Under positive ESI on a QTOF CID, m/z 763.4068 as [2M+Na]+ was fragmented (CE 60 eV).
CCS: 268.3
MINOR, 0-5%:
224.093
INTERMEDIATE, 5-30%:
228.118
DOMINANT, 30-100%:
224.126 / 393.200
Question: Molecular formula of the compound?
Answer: C18H30N2O6
Question: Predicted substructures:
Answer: carboxylic acid; ester; methoxy; urea; piperidine
Question: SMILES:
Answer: CCOC(=O)C1(COC)CCN(C(=O)NC2CCC(C(=O)O)CC2)CC1
